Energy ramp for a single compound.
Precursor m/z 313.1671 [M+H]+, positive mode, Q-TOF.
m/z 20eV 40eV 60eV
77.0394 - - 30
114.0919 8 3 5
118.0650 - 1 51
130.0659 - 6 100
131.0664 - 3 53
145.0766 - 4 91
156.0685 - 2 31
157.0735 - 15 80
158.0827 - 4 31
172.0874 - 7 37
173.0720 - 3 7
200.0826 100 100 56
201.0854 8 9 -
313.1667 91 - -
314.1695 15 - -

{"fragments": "200.0826 C11H10N3O+, 172.0874 C10H10N3+, 158.0827 C10H10N2+, 156.0685 C10H8N2+, 145.0766 C9H9N2+, 77.0394 C6H5+", "formula": "C17H20N4O2", "smiles": "c1(-n2ncc(NC(=O)N3C4CCC3COC4)c2C)ccccc1"}
